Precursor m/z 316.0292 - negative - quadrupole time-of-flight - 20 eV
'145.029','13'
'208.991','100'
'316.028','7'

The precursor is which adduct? [M-H]-
Formula: C15H11NO5S
Annotate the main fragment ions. 208.991 C9H5O4S-, 145.029 C9H5O2-
Compound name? N-(2-hydroxyphenyl)-2-oxo-2H-chromene-6-sulfonamide
Give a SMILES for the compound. O=c1ccc2cc(S(=O)(=O)Nc3ccccc3O)ccc2o1
